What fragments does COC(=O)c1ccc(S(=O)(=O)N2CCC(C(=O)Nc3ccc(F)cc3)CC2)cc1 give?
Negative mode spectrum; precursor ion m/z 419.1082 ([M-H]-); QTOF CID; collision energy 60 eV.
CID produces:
91.0430 706
92.0271 96
110.0415 141
120.0221 98
135.0328 999
135.0455 262
136.0169 57
150.0565 529
151.0404 263
214.0174 72
